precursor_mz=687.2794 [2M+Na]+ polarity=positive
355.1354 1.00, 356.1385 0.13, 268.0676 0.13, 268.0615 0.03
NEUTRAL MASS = 332.1460
FORMULA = C14H19F3N4O2
INSTRUMENT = Bruker timsTOF Pro 2
COLLISION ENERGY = 60 eV
CCS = 235.3
